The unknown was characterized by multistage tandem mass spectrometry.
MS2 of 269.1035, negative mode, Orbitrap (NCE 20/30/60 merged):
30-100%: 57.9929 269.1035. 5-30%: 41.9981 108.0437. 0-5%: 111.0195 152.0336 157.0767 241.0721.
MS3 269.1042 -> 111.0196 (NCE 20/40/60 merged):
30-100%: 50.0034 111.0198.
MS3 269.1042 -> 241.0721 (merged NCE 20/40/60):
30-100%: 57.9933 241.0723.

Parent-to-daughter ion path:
C14H13N4O2- -(C2H4)-> C12H9N4O2-
{"adduct": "[M-H]-", "formula": "C14H14N4O2", "smiles": "c1cccc(C2(Nc3ncc(C(=O)NO)cn3)CC2)c1"}
